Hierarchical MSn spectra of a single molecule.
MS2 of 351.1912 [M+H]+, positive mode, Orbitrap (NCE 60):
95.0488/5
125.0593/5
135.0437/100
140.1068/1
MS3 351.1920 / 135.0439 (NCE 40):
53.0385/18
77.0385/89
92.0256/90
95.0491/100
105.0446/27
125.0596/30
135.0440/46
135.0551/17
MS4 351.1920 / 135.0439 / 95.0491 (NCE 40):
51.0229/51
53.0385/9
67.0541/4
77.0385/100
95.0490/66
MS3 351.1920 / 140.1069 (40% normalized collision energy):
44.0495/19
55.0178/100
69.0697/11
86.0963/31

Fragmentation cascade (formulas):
C18H27N2O5+, minus C10H20N2O3 gives C8H7O2+, minus C2O gives C6H7O+
C18H27N2O5+, minus C10H13NO4 gives C8H14NO+
- Assigned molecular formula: C18H26N2O5
- Putative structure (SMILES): COC(=O)C(CC(C)C)NC(=O)CCNC(=O)c1ccc(OC)cc1
